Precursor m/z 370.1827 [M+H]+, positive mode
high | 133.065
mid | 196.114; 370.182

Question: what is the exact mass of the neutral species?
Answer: 369.1740
Question: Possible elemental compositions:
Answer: C17H28ClN5S (+0.1 ppm), C14H26ClF2N5O2 (+3.0 ppm), C22H24FNO3 (+3.8 ppm), C14H25F6NO3 (+4.2 ppm); 56 CHNOPSFCl formulas within 10 ppm
Question: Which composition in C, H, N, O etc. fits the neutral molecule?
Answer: C22H24FNO3
Question: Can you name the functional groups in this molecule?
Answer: amide, benzene ring, aryl fluoride
Question: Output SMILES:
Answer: O=C(CC1OCCc2ccccc21)N(c1cccc(F)c1)C1CCOCC1
Question: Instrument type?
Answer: Bruker timsTOF Pro 2
Question: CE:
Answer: 20 eV
Question: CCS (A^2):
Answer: 184.3
